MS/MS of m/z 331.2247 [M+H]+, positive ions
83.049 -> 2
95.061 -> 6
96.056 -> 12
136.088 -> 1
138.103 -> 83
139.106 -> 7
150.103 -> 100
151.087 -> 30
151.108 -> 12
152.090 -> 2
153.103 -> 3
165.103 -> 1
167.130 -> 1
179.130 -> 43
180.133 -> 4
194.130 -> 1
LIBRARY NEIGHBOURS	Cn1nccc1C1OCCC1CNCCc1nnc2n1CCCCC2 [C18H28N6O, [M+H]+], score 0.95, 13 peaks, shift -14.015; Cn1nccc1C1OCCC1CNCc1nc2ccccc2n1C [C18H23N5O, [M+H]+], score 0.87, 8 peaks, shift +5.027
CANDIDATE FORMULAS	C14H27FN6O2 (-1.6 ppm), C17H26N6O (+1.9 ppm), C14H30N6OS (-8.3 ppm), C18H31FO4 (-9.7 ppm); 17 CHNOPSFCl formulas within 10 ppm
FORMULA	C17H26N6O
FRAGMENTS	179.130 C9H15N4+, 151.087 C8H11N2O+, 150.103 C8H12N3+, 138.103 C7H12N3+, 96.056 C4H6N3+
SMILES	Cn1nccc1C1OCCC1CNCc1nnc2n1CCCCC2
INSTRUMENT	Bruker timsTOF Pro 2
COLLISION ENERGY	40 eV
CCS	177.6
